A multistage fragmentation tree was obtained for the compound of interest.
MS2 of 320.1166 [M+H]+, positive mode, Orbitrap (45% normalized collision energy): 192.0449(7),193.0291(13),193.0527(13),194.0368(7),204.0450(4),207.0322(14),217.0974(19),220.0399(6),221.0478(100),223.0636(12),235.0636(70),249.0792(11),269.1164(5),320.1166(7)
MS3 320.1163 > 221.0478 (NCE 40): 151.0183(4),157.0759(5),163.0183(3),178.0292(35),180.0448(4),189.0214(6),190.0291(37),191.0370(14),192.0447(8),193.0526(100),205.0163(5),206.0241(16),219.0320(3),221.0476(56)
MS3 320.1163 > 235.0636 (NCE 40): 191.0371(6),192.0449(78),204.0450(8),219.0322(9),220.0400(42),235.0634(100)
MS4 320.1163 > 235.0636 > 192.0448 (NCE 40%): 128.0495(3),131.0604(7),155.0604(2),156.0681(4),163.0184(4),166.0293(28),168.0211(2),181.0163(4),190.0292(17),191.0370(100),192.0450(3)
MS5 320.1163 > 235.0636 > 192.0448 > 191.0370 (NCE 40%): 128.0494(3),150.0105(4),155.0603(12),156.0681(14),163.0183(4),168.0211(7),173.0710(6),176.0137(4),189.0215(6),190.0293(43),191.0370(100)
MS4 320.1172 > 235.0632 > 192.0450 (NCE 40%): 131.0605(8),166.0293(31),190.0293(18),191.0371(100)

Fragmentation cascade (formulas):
C16H19ClN3O2+ -(C5H9NO)-> C11H10ClN2O+
C16H19ClN3O2+ -(C4H7NO)-> C12H12ClN2O+ -(C2H3O)-> C10H9ClN2+ -(H)-> C10H8ClN2+
Question: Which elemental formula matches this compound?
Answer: C16H18ClN3O2
Question: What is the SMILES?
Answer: COc1ccc2ncc(Cl)c(N(C)CC(=O)NC3CC3)c2c1
